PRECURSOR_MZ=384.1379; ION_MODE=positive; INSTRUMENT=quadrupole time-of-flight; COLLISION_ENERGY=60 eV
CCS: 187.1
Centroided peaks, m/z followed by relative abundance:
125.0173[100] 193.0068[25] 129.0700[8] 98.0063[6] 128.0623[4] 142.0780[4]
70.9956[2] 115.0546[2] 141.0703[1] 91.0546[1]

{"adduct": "[M+H]+", "formula": "C20H21N3O3S", "groups": "amide, benzene ring, thiazole, pyrimidine", "smiles": "CCC1(CNC(=O)c2cnc3scc(C)n3c2=O)OCCc2ccccc21"}
